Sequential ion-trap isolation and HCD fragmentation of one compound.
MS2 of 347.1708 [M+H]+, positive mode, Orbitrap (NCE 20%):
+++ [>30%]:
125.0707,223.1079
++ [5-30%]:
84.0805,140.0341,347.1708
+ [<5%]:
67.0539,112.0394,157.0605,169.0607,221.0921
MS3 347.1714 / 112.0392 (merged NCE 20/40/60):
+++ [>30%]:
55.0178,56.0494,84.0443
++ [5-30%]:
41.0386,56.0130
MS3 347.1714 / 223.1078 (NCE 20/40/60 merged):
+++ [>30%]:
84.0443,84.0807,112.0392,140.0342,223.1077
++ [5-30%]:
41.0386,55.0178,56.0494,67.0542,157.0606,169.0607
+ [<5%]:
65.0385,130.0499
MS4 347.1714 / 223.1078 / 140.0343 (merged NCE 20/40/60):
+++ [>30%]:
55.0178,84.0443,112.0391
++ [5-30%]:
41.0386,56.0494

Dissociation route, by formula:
C17H23N4O4+, minus C12H17N3O2 gives C5H6NO2+
C17H23N4O4+, minus C6H8N2O gives C11H15N2O3+, minus C5H9N gives C6H6NO3+
formula: C17H22N4O4
smiles: CCc1cnc(OC2CCN(C(=O)CN3C(=O)CCC3=O)CC2)nc1
